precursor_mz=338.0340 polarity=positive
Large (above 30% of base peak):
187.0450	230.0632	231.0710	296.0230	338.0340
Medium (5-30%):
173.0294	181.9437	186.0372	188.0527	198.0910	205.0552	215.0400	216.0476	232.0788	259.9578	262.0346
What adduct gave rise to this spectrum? [M+H]+. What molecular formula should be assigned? C15H15NO2S3. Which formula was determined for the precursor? C15H16NO2S3+. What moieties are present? amide; methoxy; benzene ring. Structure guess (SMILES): COc1ccc2c(c1)N(C(C)=O)C(C)(C)c1ssc(=S)c1-2. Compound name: 5-Acetyl-7-methoxy-4,4-dimethyl-4,5-dihydro-1H-[1,2]dithiolo[3,4-c]quinoline-1-thione. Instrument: Orbitrap ID-X, MSn scans merged into one pseudo-MS2. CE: stepped or merged NCE 20/30/40/60.
